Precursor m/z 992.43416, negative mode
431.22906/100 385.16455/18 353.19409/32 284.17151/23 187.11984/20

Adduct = [M-H]-
Formula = C43H67N11O12S2
Np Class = Amino acids and Peptides / Oligopeptides
Smiles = CCOc1ccc(CC2NC(=O)CCSSCC(C(=O)N3CCCC3C(=O)NC(CCCN)C(=O)NCC(N)=O)NC(=O)C(CC(N)=O)NC(=O)C(C(C)O)NC(=O)C(C(C)CC)NC2=O)cc1
Name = Atosiban
Instrument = Orbitrap ID-X
Collision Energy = 30% (normalized)
